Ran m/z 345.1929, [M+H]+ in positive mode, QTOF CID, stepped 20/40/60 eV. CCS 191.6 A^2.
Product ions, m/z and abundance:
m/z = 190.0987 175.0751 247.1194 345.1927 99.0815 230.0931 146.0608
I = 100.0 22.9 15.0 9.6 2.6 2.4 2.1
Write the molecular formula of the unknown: C18H24N4O3
Compound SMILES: c1(NC(=O)CNC(=O)CC(C)(C)C)cc(-c2ccccc2OC)n[nH]1
